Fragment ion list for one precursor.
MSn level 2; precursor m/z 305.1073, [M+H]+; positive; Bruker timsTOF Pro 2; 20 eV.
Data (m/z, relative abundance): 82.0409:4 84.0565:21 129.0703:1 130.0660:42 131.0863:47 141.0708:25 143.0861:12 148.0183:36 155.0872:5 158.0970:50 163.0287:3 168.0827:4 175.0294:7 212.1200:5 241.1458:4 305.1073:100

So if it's [M+H]+, the molecule itself is 305.1073 - 1.0073 = 304.1000 Da.
The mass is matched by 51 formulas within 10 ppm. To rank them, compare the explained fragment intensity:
C14H16N4O2S +2.1 ppm, 100%
C12H10F2N8 +1.2 ppm, 96%
C9H11F3N8O -2.5 ppm, 96%
C19H13FN2O -3.8 ppm, 96%
Formula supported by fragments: C14H16N4O2S, +2.1 ppm, RDBE 9.
So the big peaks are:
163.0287 C3H7N4O2S+, loss of C11H10
158.0970 C11H12N+, loss of C3H5N3O2S
143.0861 C11H11+, loss of C3H6N4O2S
141.0708 C11H9+, loss of C3H8N4O2S
131.0863 C10H11+, loss of C4H6N4O2S
130.0660 C9H8N+, loss of C5H9N3O2S
84.0565 C3H6N3+, loss of C11H11NO2S
82.0409 C3H4N3+, loss of C11H13NO2S
Candidate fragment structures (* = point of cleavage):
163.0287 *NS(=O)(=O)c1cnnn1C
158.0970 *NC1C2CCc3ccccc3C21
143.0861 *C1C2CCc3ccccc3C12
141.0708 *C1C2CCc3ccccc3C12
Note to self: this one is c1(S(=O)(=O)NC2C3CCc4ccccc4C32)cnnn1C, C14H16N4O2S.
